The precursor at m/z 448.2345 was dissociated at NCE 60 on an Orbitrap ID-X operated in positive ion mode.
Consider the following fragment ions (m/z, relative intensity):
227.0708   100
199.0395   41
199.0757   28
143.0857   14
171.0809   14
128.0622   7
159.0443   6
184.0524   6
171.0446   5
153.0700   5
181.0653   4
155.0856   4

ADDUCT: [M+NH4]+
NEUTRAL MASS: 430.1992
FORMULA: C24H30O7
RDBE: 10
NP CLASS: Shikimates and Phenylpropanoids > Coumarins
GROUPS: ester; benzene ring
SMILES: CC(C)CC(=O)OC1c2c(ccc3ccc(=O)oc23)OC1C(C)(C)OC(=O)CC(C)C
NAME: Athamantin
